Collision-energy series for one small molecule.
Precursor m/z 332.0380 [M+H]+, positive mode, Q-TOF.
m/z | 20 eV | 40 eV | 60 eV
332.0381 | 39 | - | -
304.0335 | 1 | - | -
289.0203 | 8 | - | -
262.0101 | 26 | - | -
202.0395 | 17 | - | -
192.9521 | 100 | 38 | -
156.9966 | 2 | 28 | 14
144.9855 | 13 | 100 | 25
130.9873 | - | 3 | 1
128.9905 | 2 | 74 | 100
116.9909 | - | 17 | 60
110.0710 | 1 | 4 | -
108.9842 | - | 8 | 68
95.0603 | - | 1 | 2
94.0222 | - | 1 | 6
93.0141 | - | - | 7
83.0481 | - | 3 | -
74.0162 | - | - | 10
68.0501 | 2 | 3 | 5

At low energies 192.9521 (C6H3ClFO2S+) dominates the spectrum; 128.9905 (C6H3ClF+) does so at high energies.
1. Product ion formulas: 262.0101 C10H10ClFNO2S+; 202.0395 C5H8N5O2S+; 192.9521 C6H3ClFO2S+; 128.9905 C6H3ClF+; 108.9842 C6H2Cl+
2. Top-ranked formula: C11H11ClFN5O2S
3. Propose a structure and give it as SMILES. O=S(=O)(c1ccc(Cl)cc1F)N1CCC(c2nn[nH]n2)C1
